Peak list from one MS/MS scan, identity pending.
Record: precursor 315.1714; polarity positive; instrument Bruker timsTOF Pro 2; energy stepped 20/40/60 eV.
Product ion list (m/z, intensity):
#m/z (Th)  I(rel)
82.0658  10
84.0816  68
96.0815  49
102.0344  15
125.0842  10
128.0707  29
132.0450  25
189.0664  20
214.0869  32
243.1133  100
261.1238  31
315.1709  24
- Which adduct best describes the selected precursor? [M+H]+
- Propose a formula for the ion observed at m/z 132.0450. C8H6NO+
- Composition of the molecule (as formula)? C18H22N2O3
- Index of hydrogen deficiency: 9
- Report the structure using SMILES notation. C(OC1CCCN(C(=O)COc2ccccc2C#N)C1)C1CC1
